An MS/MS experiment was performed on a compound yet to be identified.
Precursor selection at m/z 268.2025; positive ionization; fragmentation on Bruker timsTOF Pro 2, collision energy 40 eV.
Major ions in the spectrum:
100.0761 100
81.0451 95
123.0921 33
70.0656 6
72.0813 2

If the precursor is [M+H]+, then M = 268.2025 - 1.0073 = 267.1952 Da.
Considering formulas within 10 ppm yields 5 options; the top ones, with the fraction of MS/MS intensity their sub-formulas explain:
C7H25N9S -0.5 ppm, 46%
C14H25N3O2 +2.0 ppm, 100%
C9H26ClN7 +5.2 ppm, 1%
C7H22FN9O +7.8 ppm, 46%
Formula C14H25N3O2 matches the most product ion signal (+2.0 ppm, 4 rings plus double bonds).
Consistent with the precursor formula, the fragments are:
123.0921 C7H11N2+, loss of C7H15NO2
100.0761 C5H10NO+, loss of C9H16N2O; methylene-morpholinium
81.0451 C4H5N2+, loss of C10H21NO2
70.0656 C4H8N+, loss of C10H18N2O2
Matched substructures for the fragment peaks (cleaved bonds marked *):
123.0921 *Cc1nccn1C(C)C
81.0451 *Cc1nccn1*
The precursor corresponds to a C14H25N3O2 species with structure COCCC1COCCN1Cc1nccn1C(C)C.
Alternative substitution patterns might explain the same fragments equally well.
